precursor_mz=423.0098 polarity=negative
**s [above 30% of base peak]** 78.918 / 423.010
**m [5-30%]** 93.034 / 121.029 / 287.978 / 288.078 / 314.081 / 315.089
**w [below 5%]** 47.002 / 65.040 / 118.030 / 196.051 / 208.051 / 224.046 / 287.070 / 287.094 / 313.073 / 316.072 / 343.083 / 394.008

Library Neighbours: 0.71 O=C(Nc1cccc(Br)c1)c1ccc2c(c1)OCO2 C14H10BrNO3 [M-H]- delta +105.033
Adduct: [M-H]-
Formula: C19H13BrN4O3
Fragments: 343.083 C19H11N4O3-, 315.089 C18H11N4O2-, 314.081 C18H10N4O2-, 313.073 C18H9N4O2-, 287.978 C12H7BrN3O-, 121.029 C7H5O2-, 93.034 C6H5O-, 78.918 Br-
Neutral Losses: BrH (hydrogen bromide) to 343.083
Diagnostic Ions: 78.918 = bromide
Rdbe: 15
Smiles: c1cc(O)cc(-c2nc3cnc(Br)cn3c2Nc2ccc3c(c2)OCO3)c1
Name: 3-{3-[(2H-1,3-BENZODIOXOL-5-YL)AMINO]-6-BROMOIMIDAZO[1,2-A]PYRAZIN-2-YL}PHENOL
Instrument: Orbitrap ID-X, MSn scans merged into one pseudo-MS2
Collision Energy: merged NCE 20/40/45/60
